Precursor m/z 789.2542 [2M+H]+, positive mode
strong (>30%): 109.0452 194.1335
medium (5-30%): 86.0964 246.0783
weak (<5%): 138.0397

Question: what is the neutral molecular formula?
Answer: C16H19FN6O3S
Question: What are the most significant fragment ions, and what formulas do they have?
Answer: 109.0452 C7H6F+; 86.0964 C5H12N+
Question: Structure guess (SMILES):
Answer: CC(C)CC(NS(=O)(=O)Cc1ccccc1F)c1nc(-c2nnc[nH]2)no1
Question: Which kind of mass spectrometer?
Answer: Bruker timsTOF Pro 2
Question: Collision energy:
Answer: 60 eV
Question: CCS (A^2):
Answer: 265.7
